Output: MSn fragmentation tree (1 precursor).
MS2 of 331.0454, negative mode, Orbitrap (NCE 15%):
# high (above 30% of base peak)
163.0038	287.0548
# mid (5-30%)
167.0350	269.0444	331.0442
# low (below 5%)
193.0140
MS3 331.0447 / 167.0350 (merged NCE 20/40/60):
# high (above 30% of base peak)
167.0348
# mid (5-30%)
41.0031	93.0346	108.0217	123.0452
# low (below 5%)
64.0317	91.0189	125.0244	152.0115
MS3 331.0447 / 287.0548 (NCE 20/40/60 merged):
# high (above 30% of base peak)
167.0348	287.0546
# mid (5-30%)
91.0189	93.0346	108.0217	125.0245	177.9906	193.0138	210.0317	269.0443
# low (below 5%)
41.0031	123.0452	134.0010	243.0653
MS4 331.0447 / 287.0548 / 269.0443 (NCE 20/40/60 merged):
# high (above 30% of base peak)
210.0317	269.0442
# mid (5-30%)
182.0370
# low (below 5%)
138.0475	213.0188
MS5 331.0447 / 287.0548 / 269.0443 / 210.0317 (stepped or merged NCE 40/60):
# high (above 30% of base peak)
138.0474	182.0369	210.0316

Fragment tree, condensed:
C16H11O8-, minus C8H4O4 gives C8H7O4-
C16H11O8-, minus CO2 gives C15H11O6-, minus H2O gives C15H9O5-, minus C2H3O2 gives C13H6O3-
How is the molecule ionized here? [M-H]-
Write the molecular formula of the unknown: C16H12O8
What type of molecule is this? Benzophenones
Translate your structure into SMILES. COC(=O)c1cc(O)c(C(=O)c2c(O)cccc2C(=O)O)c(O)c1
